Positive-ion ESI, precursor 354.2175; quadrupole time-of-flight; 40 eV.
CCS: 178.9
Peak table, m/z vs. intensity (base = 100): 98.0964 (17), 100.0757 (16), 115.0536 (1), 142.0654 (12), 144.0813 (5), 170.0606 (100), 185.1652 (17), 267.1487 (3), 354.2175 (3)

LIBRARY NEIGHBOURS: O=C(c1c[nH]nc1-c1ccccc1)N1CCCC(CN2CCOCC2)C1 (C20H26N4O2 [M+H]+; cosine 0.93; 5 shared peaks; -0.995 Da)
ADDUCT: [M+H]+
FORMULA: C21H27N3O2
FRAGMENTS: 185.1652 C10H21N2O+, 170.0606 C11H8NO+, 144.0813 C10H10N+, 142.0654 C10H8N+, 100.0757 C5H10NO+, 98.0964 C6H12N+
SMILES: O=C(Cc1cnc2ccccc2c1)N1CCCC(CN2CCOCC2)C1
NAME: 1-{3-[(morpholin-4-yl)methyl]piperidin-1-yl}-2-(quinolin-3-yl)ethan-1-one
